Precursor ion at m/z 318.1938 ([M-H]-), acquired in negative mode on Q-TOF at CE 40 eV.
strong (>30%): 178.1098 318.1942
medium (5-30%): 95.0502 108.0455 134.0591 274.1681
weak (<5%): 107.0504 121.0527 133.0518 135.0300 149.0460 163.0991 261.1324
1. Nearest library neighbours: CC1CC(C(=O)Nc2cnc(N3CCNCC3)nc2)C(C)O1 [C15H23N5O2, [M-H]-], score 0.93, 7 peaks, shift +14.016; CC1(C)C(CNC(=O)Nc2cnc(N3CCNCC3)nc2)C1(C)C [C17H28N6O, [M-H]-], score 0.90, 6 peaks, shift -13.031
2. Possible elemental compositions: C16H25N5O2 (+0.8 ppm), C16H33NOS2 (+2.3 ppm), C13H26FN5O3 (-2.8 ppm), C11H26ClN9 (+3.5 ppm); 11 CHNOPSFCl formulas within 10 ppm
3. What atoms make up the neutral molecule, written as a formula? C16H25N5O2
4. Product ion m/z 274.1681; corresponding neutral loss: C2H4O
5. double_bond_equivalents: 7
6. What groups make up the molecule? amide, secondary amine, piperazine, pyrimidine
7. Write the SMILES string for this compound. c1(N2CCNCC2)ncc(NC(=O)CC2CC(C)OC2C)cn1
